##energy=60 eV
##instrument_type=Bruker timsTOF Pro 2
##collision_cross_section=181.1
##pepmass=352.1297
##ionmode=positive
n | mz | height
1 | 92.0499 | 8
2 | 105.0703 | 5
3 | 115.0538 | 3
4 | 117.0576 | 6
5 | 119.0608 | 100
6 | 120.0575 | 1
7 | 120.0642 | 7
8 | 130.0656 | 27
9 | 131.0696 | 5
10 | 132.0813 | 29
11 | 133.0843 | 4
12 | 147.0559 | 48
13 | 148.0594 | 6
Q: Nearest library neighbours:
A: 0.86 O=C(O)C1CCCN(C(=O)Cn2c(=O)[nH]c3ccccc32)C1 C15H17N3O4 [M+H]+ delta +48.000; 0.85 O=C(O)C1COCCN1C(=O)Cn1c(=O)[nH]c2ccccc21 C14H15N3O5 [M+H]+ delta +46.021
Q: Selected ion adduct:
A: [M+H]+
Q: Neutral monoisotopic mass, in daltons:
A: 351.1219
Q: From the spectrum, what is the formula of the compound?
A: C19H17N3O4
Q: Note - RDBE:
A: 13
Q: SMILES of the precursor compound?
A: O=C(O)C1Cc2ccccc2CN1C(=O)Cn1c(=O)[nH]c2ccccc21
